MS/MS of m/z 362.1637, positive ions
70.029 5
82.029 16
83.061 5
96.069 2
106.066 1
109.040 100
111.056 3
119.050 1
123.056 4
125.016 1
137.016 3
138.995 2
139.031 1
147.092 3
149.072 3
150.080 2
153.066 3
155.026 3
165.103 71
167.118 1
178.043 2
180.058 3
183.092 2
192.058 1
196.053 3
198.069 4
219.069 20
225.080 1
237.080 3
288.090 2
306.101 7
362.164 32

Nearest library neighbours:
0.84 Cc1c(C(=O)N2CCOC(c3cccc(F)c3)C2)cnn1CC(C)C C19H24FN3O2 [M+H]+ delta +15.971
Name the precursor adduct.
[M+H]+
What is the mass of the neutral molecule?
361.1557
What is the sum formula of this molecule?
C19H24ClN3O2
Elemental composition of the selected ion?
C19H25ClN3O2+
Can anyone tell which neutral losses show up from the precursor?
C4H8 (butene) to 306.101
Putative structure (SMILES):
Cn1cc(C(=O)N2CCOC(c3ccccc3Cl)C2)c(C(C)(C)C)n1
Instrument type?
Bruker timsTOF Pro 2
Energy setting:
40 eV
CCS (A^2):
186.5
